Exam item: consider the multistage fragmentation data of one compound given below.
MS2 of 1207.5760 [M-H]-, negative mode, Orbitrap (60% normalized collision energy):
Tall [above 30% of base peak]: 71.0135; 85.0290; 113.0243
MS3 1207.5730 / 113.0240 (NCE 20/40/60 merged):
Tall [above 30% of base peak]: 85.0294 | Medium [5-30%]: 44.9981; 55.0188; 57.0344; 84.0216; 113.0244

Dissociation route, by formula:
C57H91O27-, minus C52H86O24 gives C5H5O3-
1. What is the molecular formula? C57H92O27
2. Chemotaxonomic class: Prenol lipids / Terpene glycosides
3. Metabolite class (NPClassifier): Terpenoids > Triterpenoids > Oleanane triterpenoids
4. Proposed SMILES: CC1OC(OC2C(OC(=O)C34CCC(C)(C)CC3C3=CCC5C6(C)CC(O)C(OC7OC(CO)C(O)C(O)C7O)C(C)(CO)C6C(O)CC5(C)C3(C)CC4)OCC(O)C2O)C(O)C(O)C1OC1OCC(O)C(OC2OCC(O)(CO)C2O)C1O
5. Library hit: Butyroside A
